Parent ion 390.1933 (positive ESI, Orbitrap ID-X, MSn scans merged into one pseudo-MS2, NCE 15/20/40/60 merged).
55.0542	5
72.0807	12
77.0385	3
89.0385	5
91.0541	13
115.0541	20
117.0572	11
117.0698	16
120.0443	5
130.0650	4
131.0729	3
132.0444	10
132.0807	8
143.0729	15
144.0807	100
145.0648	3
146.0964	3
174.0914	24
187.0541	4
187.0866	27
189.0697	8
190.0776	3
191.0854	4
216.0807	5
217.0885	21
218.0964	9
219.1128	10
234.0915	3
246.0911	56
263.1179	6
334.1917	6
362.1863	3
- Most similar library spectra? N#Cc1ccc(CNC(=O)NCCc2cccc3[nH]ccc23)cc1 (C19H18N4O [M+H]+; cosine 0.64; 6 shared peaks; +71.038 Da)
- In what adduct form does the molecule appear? [M+H]+
- Which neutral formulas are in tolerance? C15H29F2NO8 (-0.3 ppm), C22H23N5O2 (+2.2 ppm), C15H33Cl2N3O4 (+3.1 ppm), C22H31NOS2 (+3.4 ppm), C14H27N7O4S (+3.9 ppm); 39 CHNOPSFCl formulas within 5 ppm
- Empirical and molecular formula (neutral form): C22H23N5O2
- Precursor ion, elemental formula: C22H24N5O2+
- Indicative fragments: 130.0650 = indolylmethyl (quinolinium); 77.0385 = phenyl
- Any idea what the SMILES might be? CC(C)C(C(=O)NCCc1c[nH]c2ccccc12)n1nnc2ccccc2c1=O
- Name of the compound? EiM07-17983
